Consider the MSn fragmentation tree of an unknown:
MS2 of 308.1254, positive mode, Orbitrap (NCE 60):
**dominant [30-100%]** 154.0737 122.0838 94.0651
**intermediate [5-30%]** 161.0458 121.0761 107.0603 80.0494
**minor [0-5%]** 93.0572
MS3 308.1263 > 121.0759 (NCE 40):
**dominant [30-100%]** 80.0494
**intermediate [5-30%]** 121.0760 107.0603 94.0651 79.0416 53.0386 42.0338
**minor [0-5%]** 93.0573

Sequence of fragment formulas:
C15H14N7O+ -(C8H5N5O)-> C7H9N2+
{"adduct": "[M+H]+", "formula": "C15H13N7O", "smiles": "CN(C)c1cc(-c2nc(-c3cnc4cnccn34)no2)ccn1"}
